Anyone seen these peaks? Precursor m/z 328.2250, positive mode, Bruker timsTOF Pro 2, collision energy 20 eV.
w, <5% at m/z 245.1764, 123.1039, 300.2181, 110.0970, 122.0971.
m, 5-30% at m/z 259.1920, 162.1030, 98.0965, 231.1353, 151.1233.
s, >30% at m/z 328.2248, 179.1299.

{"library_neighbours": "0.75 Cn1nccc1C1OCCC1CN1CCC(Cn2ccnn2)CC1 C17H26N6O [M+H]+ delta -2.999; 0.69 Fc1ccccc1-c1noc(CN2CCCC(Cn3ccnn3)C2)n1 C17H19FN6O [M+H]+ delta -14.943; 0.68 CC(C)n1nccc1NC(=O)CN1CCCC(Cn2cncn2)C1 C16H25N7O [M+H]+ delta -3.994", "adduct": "[M+H]+", "formula": "C17H25N7", "smiles": "c1cn(CC2CCCCN2Cc2nnc(C3CC3)n2C2CC2)nn1"}
